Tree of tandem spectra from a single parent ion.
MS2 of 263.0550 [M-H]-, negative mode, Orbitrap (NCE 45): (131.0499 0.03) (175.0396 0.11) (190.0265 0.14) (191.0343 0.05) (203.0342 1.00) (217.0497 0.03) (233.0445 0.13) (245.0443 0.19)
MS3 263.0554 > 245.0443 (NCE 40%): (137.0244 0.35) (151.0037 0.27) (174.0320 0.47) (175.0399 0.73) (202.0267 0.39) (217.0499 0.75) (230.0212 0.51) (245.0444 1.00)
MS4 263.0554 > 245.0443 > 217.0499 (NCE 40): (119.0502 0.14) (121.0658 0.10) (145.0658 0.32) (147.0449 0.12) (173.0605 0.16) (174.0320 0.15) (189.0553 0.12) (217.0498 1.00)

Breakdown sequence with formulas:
C13H11O6- -(H2O)-> C13H9O5- -(CO)-> C12H9O4-
Question: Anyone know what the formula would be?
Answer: C13H12O6
Question: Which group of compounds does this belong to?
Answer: Organoheterocyclic compounds > Benzopyrans > 1-benzopyrans
Question: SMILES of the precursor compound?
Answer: CC1(O)Cc2oc3cc(O)c(O)cc3c(=O)c2CO1
Question: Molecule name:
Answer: Penialidin F
